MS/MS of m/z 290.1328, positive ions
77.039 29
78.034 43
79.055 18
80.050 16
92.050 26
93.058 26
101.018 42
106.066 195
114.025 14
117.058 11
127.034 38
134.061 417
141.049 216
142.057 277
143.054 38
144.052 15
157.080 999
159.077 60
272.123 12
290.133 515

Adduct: [M+H]+
Formula: C15H19N3OS
Fragments: 157.080 C7H13N2S+, 142.057 C6H10N2S+, 141.049 C6H9N2S+, 134.061 C8H8NO+, 106.066 C7H8N+
Rdbe: 8
Smiles: CC(C)(C)c1csc(NC(=O)CCc2cccnc2)n1
Name: N-(4-tert-butyl-1,3-thiazol-2-yl)-3-(pyridin-3-yl)propanamide
Instrument: Bruker timsTOF Pro 2
Collision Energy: 20/40/60 eV combined
Ccs: 170.8
